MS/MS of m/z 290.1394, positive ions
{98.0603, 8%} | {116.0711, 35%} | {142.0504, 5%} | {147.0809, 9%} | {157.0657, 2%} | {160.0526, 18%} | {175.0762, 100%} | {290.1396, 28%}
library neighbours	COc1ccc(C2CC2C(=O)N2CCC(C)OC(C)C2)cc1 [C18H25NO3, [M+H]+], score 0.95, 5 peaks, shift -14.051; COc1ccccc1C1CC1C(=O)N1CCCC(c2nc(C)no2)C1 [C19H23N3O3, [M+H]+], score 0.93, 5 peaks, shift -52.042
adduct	[M+H]+
formula	C16H19NO4
fragments	175.0762 C11H11O2+, 160.0526 C10H8O2+, 116.0711 C5H10NO2+
smiles	COc1cccc(C2CC2C(=O)N2CCC(C(=O)O)C2)c1
instrument	Bruker timsTOF Pro 2
collision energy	20 eV
ccs	171.6
